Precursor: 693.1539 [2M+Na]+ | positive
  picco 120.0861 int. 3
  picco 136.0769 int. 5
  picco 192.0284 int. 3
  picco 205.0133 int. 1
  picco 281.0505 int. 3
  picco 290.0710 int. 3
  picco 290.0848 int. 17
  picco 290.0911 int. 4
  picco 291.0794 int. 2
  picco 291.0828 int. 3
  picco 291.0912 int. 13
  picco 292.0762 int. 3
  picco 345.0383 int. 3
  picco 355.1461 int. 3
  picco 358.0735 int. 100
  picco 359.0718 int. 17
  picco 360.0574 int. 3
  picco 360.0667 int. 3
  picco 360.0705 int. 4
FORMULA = C16H17NO5S
FRAGMENTS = 136.0769 C8H10NO+
SMILES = COc1cccc(S(=O)(=O)NC(Cc2ccccc2)C(=O)O)c1
INSTRUMENT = Bruker timsTOF Pro 2
COLLISION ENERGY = 40 eV
CCS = 250.0
